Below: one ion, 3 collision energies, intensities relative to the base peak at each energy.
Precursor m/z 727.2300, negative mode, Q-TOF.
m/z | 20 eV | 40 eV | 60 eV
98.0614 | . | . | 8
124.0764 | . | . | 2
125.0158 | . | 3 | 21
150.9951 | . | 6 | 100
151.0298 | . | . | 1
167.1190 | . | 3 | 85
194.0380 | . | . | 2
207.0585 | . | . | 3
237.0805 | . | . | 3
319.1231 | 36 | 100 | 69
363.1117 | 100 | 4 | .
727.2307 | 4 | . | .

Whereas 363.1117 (C18H20ClN2O4-) is the most intense fragment under gentle conditions, 150.9951 (C8H4ClO-) prevails under harsh ones.
How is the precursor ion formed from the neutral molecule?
[2M-H]-
What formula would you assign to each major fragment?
363.1117 C18H20ClN2O4-; 167.1190 C9H15N2O-; 150.9951 C8H4ClO-; 125.0158 C7H6Cl-
Composition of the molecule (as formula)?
C18H21ClN2O4
Elucidated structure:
O=C(Cc1cccc(Cl)c1)N1CCN(C(=O)C2(C(=O)O)CCC2)CC1
